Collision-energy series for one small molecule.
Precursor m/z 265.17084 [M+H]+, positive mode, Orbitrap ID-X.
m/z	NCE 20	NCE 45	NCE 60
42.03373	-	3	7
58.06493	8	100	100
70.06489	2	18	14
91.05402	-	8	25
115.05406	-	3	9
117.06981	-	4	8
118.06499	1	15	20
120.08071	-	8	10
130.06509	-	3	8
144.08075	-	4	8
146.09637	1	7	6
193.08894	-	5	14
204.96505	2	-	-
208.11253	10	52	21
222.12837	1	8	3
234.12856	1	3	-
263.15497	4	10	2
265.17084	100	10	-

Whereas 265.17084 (C18H21N2+) is the most intense fragment under gentle conditions, 58.06493 (C3H8N+) prevails under harsh ones.
Question: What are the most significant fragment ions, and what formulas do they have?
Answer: 208.11253 C15H14N+, 193.08894 C14H11N+, 120.08071 C8H10N+, 118.06499 C8H8N+, 91.05402 C7H7+, 70.06489 C4H8N+, 58.06493 C3H8N+
Question: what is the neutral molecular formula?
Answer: C18H20N2
Question: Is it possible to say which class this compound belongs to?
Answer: Benzazepines / Dibenzazepines
Question: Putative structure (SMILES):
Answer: N12CCN(C)CC1c1ccccc1Cc1ccccc12
Question: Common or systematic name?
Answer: mianserin
